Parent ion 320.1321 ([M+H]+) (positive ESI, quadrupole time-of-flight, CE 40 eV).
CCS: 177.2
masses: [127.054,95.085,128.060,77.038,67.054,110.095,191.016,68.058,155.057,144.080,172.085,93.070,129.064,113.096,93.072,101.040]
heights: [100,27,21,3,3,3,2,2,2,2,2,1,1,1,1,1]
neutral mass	319.1242
formula	C17H21NO3S
fragments	127.054 C10H7+, 95.085 C7H11+, 77.038 C6H5+
smiles	O=S(=O)(NCC1CCCC(O)C1)c1ccc2ccccc2c1
name	N-[(3-hydroxycyclohexyl)methyl]naphthalene-2-sulfonamide
